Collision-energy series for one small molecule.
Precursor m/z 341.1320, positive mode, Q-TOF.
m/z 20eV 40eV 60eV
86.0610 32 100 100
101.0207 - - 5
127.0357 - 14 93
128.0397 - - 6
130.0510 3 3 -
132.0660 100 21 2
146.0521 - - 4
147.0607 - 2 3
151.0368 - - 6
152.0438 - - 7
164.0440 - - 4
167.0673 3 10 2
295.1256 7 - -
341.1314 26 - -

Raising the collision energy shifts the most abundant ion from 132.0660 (C5H10NO3+) to 86.0610 (C4H8NO+).
ADDUCT	[M+H]+
FRAGMENTS	167.0673 C10H9F2+; 132.0660 C5H10NO3+; 127.0357 C7H5F2+; 86.0610 C4H8NO+
FORMULA	C16H18F2N2O4
SMILES	c1c(F)cc(F)cc1C1CC(NC(=O)N2CCOC(C(=O)O)C2)C1
